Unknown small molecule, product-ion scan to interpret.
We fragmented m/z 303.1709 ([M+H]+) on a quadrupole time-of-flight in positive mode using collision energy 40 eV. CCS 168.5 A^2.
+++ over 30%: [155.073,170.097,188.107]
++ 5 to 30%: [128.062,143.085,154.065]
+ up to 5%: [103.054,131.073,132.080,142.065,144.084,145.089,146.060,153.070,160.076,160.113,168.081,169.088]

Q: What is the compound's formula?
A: C17H22N2O3
Q: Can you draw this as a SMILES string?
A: Cc1ccc(N2CCCC2)c(C(=O)N2CCC(C(=O)O)C2)c1
Q: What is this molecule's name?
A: 1-[5-methyl-2-(pyrrolidin-1-yl)benzoyl]pyrrolidine-3-carboxylic acid
